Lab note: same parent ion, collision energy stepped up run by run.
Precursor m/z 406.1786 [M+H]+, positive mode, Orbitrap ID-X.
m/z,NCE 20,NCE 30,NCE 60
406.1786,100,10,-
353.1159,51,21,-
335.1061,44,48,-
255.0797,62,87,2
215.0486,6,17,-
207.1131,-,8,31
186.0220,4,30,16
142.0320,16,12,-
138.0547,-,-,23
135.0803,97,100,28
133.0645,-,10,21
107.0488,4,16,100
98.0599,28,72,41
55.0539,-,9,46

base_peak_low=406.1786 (C20H28N3O4S+); base_peak_high=107.0488 (C7H7O+)
Question: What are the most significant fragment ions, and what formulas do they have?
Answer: 335.1061 C16H19N2O4S+; 255.0797 C11H15N2O3S+; 215.0486 C8H11N2O3S+; 186.0220 C7H8NO3S+; 142.0320 C6H8NOS+; 135.0803 C9H11O+; 133.0645 C9H9O+; 107.0488 C7H7O+
Question: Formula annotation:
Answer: C20H27N3O4S
Question: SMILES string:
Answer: CCOc1ccc(CNS(=O)(=O)c2cc(C(=O)N3CCCC3)n(C)c2C)cc1
Question: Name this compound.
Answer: N-[(4-ETHOXYPHENYL)METHYL]-1,2-DIMETHYL-5-(PYRROLIDINE-1-CARBONYL)-1H-PYRROLE-3-SULFONAMIDE
